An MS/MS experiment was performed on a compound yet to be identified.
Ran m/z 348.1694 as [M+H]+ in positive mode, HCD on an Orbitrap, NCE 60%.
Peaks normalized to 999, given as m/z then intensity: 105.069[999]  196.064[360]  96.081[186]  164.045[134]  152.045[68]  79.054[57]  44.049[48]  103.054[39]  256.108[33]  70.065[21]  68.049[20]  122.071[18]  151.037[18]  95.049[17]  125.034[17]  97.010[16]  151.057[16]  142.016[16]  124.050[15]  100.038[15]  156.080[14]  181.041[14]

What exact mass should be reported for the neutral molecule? 347.1634. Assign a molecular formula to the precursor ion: C21H22N3O2+. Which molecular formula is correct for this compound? C21H21N3O2. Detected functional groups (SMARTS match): lactam, urea, benzene ring. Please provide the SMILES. Cc1ccccc1C1NC(=O)NC2=C1C(=O)N(CCc1ccccc1)C2.
